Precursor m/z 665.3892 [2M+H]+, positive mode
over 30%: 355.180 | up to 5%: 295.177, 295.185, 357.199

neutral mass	332.1911
formula	C16H26F2N2O3
rdbe	4
instrument	Bruker timsTOF Pro 2
collision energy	60 eV
ccs	238.1
